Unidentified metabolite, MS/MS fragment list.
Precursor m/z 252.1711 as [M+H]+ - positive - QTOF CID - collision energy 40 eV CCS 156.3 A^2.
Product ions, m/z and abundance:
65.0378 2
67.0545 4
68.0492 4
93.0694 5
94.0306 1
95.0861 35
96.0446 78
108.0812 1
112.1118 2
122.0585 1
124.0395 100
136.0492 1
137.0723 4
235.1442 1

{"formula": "C13H21N3O2", "groups": "amide, primary amine", "smiles": "NCC(NC(=O)CCc1ccon1)C1CCCC1"}
